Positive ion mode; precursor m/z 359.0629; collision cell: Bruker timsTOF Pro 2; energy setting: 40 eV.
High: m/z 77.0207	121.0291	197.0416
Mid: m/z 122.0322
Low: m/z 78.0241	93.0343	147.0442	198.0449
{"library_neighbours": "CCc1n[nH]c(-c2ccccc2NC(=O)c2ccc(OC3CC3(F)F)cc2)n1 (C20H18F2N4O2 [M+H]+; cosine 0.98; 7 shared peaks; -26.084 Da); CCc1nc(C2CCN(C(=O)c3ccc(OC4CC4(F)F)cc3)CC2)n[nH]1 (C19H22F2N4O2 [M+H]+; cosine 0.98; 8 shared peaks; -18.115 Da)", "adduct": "[M+H]+", "formula": "C13H12F2N4O4S", "fragments": "77.0207 C3H3F2+", "smiles": "CS(=O)(=O)c1nnc(NC(=O)c2ccc(OC3CC3(F)F)cc2)[nH]1"}
